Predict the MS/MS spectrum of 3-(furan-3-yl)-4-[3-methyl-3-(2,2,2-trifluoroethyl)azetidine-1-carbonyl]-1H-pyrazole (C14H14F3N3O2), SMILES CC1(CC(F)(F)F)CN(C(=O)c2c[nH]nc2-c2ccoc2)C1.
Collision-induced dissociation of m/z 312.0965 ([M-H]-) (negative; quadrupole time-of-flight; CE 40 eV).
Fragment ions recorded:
strong (>30%): 188.047 312.097
medium (5-30%): 117.045 132.033 158.036 160.052 292.091
weak (<5%): 131.024 160.028 224.084
CCS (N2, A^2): 169.3
